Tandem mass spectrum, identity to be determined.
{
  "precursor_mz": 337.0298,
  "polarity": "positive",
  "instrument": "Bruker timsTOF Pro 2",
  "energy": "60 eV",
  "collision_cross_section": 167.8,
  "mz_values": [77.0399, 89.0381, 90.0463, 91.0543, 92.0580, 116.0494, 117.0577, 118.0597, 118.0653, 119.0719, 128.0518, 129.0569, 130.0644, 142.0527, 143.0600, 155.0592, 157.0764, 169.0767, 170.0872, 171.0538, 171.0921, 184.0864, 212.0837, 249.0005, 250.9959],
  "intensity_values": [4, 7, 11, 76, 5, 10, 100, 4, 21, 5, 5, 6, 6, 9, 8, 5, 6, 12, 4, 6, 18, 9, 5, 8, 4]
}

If [M+H]+ is correct, the neutral compound is 337.0298 - 1.0073 = 336.0225 Da.
Allowing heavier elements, C13H13BrN4O2 fits at +1.0 ppm (RDBE 9).
Top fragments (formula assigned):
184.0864 C11H10N3+, loss of C2H4BrNO2
142.0527 C9H6N2+, loss of C4H8BrN2O2
118.0653 C8H8N+, loss of C5H6BrN3O2
117.0577 C8H7N+, loss of C5H7BrN3O2
116.0494 C8H6N+, loss of C5H8BrN3O2
In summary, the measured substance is CC(Nc1cccc(Oc2ncc(Br)cn2)c1)C(N)=O, of composition C13H13BrN4O2.
